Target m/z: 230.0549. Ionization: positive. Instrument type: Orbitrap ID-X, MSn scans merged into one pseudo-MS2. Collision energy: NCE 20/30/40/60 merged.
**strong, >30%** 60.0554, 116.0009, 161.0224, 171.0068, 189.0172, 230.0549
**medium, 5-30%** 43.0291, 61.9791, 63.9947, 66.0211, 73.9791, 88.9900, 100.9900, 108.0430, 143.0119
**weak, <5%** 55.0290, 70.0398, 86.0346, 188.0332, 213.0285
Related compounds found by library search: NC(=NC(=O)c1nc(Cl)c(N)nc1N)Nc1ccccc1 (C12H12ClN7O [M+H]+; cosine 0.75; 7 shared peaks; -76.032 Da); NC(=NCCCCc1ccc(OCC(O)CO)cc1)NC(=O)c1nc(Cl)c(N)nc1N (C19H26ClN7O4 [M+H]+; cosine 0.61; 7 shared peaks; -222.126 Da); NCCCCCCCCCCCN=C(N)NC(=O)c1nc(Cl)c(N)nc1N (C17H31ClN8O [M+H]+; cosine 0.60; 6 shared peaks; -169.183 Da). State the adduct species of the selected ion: [M+H]+. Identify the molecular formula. C6H8ClN7O. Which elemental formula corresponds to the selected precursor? C6H9ClN7O+. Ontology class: Diazines / Pyrazines. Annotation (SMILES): NC(N)=NC(=O)c1nc(Cl)c(N)nc1N. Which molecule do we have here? Amiloride.
